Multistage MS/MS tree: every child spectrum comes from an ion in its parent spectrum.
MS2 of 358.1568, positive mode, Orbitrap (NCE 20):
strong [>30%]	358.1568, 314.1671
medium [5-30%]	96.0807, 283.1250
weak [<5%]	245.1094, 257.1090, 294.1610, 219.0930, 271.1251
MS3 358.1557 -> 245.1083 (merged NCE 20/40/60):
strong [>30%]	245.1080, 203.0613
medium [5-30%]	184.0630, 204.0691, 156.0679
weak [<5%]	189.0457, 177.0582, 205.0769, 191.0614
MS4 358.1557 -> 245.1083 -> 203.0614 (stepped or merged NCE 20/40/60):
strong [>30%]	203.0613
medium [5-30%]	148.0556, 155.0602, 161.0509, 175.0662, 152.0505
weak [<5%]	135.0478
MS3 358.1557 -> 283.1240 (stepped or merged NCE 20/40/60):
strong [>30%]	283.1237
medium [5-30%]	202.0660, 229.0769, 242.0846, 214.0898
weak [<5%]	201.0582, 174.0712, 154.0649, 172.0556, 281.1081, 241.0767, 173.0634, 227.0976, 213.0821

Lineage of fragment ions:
C19H21FN3O3+ -(C5H7NO2)-> C14H14FN2O+ -(C3H6)-> C11H8FN2O+
C19H21FN3O3+ -(C2H5NO2)-> C17H16FN2O+
Q: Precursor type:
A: [M+H]+
Q: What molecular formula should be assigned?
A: C19H20FN3O3
Q: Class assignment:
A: Quinoline carboxylic acids
Q: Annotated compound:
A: Danofloxacin
Q: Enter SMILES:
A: Fc1cc2c(=O)c(C(=O)O)cn(C3CC3)c2cc1N1CC2CC1CN2C
